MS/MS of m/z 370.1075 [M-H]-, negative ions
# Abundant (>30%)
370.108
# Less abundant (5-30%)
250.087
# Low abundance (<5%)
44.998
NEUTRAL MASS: 371.1158
FORMULA: C23H17NO4
FRAGMENTS: 250.087 C16H12NO2-
GROUPS: amide; methoxy; benzene ring
NAME: 3-methoxy-N-(4-oxo-3-phenyl-4H-chromen-2-yl)benzamide
SMILES: COc1cccc(C(=O)Nc2oc3ccccc3c(=O)c2-c2ccccc2)c1
INSTRUMENT: Orbitrap ID-X
COLLISION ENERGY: NCE 20%
